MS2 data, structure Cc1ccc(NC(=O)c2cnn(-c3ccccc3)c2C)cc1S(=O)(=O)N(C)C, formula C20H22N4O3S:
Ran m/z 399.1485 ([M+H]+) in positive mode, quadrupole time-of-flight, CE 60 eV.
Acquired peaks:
274.097 ... 0.077
185.072 ... 1.000
158.084 ... 0.041
157.076 ... 0.069
130.065 ... 0.064
118.065 ... 0.090
116.050 ... 0.047
77.039 ... 0.063
CCS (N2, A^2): 189.1
